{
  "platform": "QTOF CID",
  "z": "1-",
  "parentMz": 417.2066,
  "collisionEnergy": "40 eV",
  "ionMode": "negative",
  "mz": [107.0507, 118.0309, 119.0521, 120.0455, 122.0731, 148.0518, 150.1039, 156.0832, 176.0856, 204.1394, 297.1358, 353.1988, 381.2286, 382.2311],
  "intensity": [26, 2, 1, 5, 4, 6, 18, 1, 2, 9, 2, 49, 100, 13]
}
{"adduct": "[M+Cl]-", "formula": "C22H30N4O2", "smiles": "COc1ccc(CN(C(=O)Nc2cc(C3CCC3)nn2C)C(C)C2CC2)cc1"}
